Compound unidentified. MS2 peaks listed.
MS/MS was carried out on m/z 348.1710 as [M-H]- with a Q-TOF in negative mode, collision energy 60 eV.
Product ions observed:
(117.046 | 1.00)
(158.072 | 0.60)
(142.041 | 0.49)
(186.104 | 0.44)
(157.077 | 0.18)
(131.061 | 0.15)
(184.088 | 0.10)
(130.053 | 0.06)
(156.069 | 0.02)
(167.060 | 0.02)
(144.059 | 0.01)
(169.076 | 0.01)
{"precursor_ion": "C21H22N3O2-", "fragments": "158.072 C9H8N3-, 142.041 C8H4N3-, 117.046 C7H5N2-", "formula": "C21H23N3O2", "rdbe": "12", "smiles": "COc1ccccc1CCC(=O)N1CCCC1c1nc2ccccc2[nH]1"}
